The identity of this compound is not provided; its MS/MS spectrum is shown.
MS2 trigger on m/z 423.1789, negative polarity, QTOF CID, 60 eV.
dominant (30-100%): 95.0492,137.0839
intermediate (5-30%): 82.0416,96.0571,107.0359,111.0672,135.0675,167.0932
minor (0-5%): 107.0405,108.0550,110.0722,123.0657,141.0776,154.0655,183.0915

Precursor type [M+HCOO]-; M(neutral) = 423.1789 - 44.9982 = 378.1807 Da.
Elemental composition C20H22N6O2 (+0.7 ppm, RDBE 13), picked from 82 formulas within 10 ppm.
Peak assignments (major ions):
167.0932 C7H11N4O-, loss of C14H12N2O3
137.0839 C6H9N4-, loss of C15H14N2O4
135.0675 C6H7N4-, loss of C15H16N2O4
111.0672 C4H7N4-, loss of C17H16N2O4
107.0359 C4H3N4-, loss of C17H20N2O4
96.0571 C4H6N3-, loss of C17H17N3O4
82.0416 C3H4N3-, loss of C18H19N3O4
Annotation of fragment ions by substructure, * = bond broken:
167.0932 *NCc1nnc2n1CCOCC2
Record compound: 1-{[4-(pyridin-4-yl)phenyl]methyl}-3-({5H,6H,8H,9H-[1,2,4]triazolo[4,3-d][1,4]oxazepin-3-yl}methyl)urea [C20H22N6O2] O=C(NCc1ccc(-c2ccncc2)cc1)NCc1nnc2n1CCOCC2
